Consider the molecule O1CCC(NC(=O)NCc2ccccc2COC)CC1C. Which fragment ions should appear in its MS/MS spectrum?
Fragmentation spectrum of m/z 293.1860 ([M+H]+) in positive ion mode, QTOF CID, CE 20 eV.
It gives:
dominant: 120.081 261.160
intermediate: 105.070 116.107 152.107 163.087
minor: 99.081 135.081 146.060 178.086 293.186
